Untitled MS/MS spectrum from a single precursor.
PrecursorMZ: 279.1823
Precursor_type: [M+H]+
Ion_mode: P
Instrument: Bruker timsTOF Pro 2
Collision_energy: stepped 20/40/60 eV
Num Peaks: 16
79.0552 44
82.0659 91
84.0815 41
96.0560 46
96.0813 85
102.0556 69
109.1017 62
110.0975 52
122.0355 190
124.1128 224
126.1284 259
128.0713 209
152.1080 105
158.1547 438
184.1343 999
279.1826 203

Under [M+H]+, neutral M equals 279.1823 - 1.0073 = 278.1750 Da.
Candidates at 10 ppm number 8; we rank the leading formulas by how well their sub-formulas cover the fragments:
C14H22N4O2 +2.7 ppm, 100%
C11H23FN4O3 -1.4 ppm, 87%
C12H27N2O3P -3.3 ppm, 87%
Given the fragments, C14H22N4O2 is the most plausible formula (+2.7 ppm; RDBE 6).
Assigned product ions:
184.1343 C10H18NO2+, loss of C4H5N3
158.1547 C9H20NO+, loss of C5H3N3O
152.1080 C9H14NO+, loss of C5H9N3O
126.1284 C8H16N+, loss of C6H7N3O2
124.1128 C8H14N+, loss of C6H9N3O2
122.0355 C5H4N3O+, loss of C9H19NO
82.0659 C5H8N+, loss of C9H15N3O2
Q: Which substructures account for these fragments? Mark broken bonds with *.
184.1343 *C(=O)N1CCCC1(CCC)COC
158.1547 *N1CCCC1(CCC)COC
152.1080 *CC1(CCC)CCCN1C(*)=O
126.1284 *CC1(CCC)CCCN1*
Verdict: CCCC1(COC)CCCN1C(=O)Nc1cccnn1 (formula C14H22N4O2).
